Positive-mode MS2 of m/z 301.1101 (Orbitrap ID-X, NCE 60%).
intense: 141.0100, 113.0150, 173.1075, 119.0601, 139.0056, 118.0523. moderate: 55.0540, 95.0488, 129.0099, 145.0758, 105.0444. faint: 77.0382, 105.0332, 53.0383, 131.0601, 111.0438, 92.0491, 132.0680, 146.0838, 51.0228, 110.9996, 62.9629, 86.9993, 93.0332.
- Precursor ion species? [M+H]+
- Major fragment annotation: 173.1075 C11H13N2+, 141.0100 C7H6ClO+, 129.0099 C6H6ClO+, 119.0601 C7H7N2+, 118.0523 C7H6N2+, 113.0150 C6H6Cl+, 95.0488 C6H7O+, 55.0540 C4H7+
- Looking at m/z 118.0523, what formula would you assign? C7H6N2+
- Formula: C17H17ClN2O
- What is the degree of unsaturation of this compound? 10
- functional_groups: benzene ring, imidazole, aryl chloride
- Any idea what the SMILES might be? c1cc(OCCCCn2cnc3ccccc32)ccc1Cl
